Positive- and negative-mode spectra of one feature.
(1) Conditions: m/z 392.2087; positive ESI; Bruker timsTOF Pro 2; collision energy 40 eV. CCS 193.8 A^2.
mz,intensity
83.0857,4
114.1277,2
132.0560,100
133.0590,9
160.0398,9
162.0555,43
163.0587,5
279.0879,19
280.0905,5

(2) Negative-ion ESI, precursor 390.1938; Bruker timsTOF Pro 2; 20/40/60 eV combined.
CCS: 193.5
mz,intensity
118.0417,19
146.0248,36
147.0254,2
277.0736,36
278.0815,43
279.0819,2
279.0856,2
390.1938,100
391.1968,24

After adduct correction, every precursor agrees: 391.2014 from 392.2087 as [M+H]+, 391.2011 from 390.1938 as [M-H]-.
Formula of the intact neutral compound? C22H25N5O2
Main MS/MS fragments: from the [M+H]+ precursor, 279.0879 C15H11N4O2+, 162.0555 C9H8NO2+, 160.0398 C9H6NO2+, 132.0560 C7H6N3+, 83.0857 C6H11+
Please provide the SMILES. CN(C(=O)c1ccccc1C(=O)NCc1nnc2ccccn12)C1CCCCC1
